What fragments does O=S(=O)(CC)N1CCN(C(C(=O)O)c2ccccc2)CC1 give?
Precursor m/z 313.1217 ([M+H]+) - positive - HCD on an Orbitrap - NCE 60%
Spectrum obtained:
TALL (over 30%): 79.0539	107.0488
MEDIUM (5 to 30%): 85.0757	86.0835	91.0539	95.0488	135.0437
SHORT (up to 5%): 175.1230
